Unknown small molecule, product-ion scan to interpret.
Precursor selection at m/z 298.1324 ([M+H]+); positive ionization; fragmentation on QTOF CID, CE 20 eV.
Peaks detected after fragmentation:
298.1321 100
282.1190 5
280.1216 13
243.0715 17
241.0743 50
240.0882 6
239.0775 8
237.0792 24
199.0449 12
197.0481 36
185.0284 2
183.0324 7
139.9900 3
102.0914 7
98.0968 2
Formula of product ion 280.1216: C14H19ClN3O+
What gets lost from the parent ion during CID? H2O (water) to 280.1216
From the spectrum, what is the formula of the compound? C14H20ClN3O2
Rings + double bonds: 6
Predicted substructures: amide, alcohol, tertiary amine, pyridine, piperazine, aryl chloride
Structure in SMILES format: C1(C)CN(C(=O)c2ccc(Cl)cn2)CC(C)N1CCO
